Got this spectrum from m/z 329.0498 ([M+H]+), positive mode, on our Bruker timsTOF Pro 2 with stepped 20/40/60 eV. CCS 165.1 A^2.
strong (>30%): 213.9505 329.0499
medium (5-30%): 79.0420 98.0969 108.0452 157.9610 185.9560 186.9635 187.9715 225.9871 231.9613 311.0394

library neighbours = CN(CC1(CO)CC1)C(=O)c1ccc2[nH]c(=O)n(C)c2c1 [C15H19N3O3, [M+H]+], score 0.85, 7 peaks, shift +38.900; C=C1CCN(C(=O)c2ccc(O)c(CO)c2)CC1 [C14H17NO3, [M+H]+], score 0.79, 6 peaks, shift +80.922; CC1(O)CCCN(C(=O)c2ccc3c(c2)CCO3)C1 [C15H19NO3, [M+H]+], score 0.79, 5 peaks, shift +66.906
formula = C13H17BrN2O3
smiles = CC(O)CN(C(=O)c1cc(=O)n(C)cc1Br)C1CC1
